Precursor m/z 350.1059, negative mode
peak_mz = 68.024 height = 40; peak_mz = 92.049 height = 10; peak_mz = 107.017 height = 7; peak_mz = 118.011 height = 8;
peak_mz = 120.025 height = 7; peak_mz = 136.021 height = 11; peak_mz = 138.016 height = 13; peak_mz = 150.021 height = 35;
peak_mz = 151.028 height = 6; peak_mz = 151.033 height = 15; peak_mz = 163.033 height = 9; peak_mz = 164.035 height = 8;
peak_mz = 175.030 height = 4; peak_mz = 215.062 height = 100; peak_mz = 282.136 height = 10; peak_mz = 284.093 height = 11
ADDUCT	[M+HCOO]-
NEUTRAL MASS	305.1088
CANDIDATE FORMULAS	C9H16FN7O2S (+2.2 ppm), C8H18ClF2N5O3 (+3.5 ppm), C14H13F2N5O (-3.7 ppm), C16H17ClFN3 (-5.9 ppm); 37 CHNOPSFCl formulas within 10 ppm
FORMULA	C14H13F2N5O
FRAGMENTS	284.093 C14H11FN5O-, 215.062 C12H8FN2O-, 138.016 C7H2F2N-, 120.025 C7H3FN-, 68.024 C2H2N3-
SMILES	N#Cc1cc(F)c(N2CCC(O)(Cn3ccnn3)C2)c(F)c1
INSTRUMENT	Bruker timsTOF Pro 2
COLLISION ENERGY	40 eV
CCS	176.3
